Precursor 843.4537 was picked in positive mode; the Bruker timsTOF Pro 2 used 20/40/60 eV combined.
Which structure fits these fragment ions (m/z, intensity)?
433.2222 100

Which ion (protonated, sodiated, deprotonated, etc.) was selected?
[2M+Na]+
Composition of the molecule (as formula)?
C23H30N4O3
Label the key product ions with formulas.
433.2222 C23H30N4NaO3+
